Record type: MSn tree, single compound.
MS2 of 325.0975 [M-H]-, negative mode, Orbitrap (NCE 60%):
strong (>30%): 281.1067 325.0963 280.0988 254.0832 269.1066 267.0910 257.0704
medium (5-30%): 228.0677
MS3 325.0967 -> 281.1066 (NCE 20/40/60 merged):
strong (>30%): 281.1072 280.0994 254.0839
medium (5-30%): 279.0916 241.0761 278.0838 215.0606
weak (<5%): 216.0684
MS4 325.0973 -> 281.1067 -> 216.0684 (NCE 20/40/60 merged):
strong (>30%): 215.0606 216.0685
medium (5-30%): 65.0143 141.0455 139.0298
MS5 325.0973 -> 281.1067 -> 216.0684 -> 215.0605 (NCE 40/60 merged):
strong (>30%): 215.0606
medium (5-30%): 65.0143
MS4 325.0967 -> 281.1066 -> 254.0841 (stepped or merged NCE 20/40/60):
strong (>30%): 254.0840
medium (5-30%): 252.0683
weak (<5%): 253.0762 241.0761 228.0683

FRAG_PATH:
C21H13N2O2- -(CO2)-> C20H13N2- -(C5H5)-> C15H8N2- -(H)-> C15H7N2-
C21H13N2O2- -(CO2)-> C20H13N2- -(C2H3)-> C18H10N2-
- Best-fit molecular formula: C21H14N2O2
- Resolved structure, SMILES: N#Cc1c[nH]c2ccc(-c3ccc(-c4c(O)cccc4O)cc3)cc12
